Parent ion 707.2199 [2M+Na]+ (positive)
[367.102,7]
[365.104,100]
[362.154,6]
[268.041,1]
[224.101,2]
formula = C17H18N4O2S
precursor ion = C34H36N8NaO4S2+
instrument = Bruker timsTOF Pro 2
collision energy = 20/40/60 eV combined
ccs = 263.1
